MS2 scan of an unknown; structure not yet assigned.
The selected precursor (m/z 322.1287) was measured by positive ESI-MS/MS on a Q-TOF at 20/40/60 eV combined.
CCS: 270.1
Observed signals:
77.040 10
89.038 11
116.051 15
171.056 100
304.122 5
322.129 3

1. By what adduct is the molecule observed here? [M+H]+
2. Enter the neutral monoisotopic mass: 321.1226
3. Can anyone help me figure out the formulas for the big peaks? 304.122 C17H14N5O+, 171.056 C10H7N2O+, 77.040 C6H5+
4. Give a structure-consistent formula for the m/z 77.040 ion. C6H5+
5. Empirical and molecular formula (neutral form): C17H15N5O2
6. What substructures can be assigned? amide; urea; benzene ring; pyrazole
7. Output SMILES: NC(=O)Nc1ccc(NC(=O)c2ccn(-c3ccccc3)n2)cc1
8. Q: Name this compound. N-[4-(carbamoylamino)phenyl]-1-phenyl-1H-pyrazole-3-carboxamide
